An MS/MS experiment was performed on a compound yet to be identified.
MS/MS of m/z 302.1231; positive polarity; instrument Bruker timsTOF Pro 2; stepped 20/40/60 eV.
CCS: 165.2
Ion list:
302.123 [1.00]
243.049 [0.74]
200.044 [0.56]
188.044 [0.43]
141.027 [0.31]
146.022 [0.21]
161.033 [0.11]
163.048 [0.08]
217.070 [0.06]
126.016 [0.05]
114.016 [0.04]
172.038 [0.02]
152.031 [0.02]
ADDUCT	[M+H]+
PRECURSOR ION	C12H15F3N5O+
FRAGMENTS	243.049 C9H6F3N4O+; 217.070 C8H8F3N4+; 200.044 C8H5F3N3+; 188.044 C7H5F3N3+
FORMULA	C12H14F3N5O
RDBE	7
GROUPS	urea; pyridine; trifluoromethyl
SMILES	CC(C)NC(=O)NCc1nnc2ccc(C(F)(F)F)cn12
